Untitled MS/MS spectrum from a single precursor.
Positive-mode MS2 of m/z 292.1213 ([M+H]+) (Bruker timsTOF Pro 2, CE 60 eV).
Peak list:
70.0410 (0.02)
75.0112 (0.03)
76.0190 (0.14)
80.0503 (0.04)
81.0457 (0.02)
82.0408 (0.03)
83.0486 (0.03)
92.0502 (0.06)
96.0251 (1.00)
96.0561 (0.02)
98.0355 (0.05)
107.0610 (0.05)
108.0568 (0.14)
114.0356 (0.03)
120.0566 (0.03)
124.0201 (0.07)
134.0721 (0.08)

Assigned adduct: [M+H]+. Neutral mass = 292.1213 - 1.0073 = 291.1140 Da.
10 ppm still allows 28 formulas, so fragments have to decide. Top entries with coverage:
C10H15F2N5O3 -0.9 ppm, 100%
C13H14FN5O2 +3.0 ppm, 100%
C8H17N7O3S +9.2 ppm, 100%
The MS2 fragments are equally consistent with C13H14FN5O2 and with C10H15F2N5O3; C13H14FN5O2 is the formula (+3.0 ppm, RDBE 9).
Peak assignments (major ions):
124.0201 C6H3FNO+, loss of C7H12N4O
96.0251 C5H3FN+, loss of C8H12N4O2
These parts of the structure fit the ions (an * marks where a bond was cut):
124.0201 *C(=O)c1ncccc1F
96.0251 *c1ncccc1F
Formula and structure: C13H14FN5O2; O=C(NCC1CCC(c2ncn[nH]2)O1)c1ncccc1F
Chiral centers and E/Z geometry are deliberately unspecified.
